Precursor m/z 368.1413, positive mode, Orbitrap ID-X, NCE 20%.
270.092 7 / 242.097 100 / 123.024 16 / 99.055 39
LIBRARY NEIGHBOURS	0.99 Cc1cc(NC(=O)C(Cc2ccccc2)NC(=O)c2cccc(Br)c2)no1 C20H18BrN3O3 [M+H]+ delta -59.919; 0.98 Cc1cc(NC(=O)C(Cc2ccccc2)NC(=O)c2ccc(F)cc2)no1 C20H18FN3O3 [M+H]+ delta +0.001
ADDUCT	[M+H]+
CANDIDATE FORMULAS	C14H26ClN3O4S (+2.1 ppm), C20H18FN3O3 (+2.2 ppm), C18H23FNO4P (-2.3 ppm), C11H25Cl2F2N5O2 (-3.6 ppm), C20H21N3O2S (-3.9 ppm); 44 CHNOPSFCl formulas within 5 ppm
FORMULA	C20H18FN3O3
FRAGMENTS	242.097 C15H13FNO+, 123.024 C7H4FO+, 99.055 C4H7N2O+
SMILES	Cc1cc(NC(=O)C(Cc2ccccc2)NC(=O)c2cccc(F)c2)no1
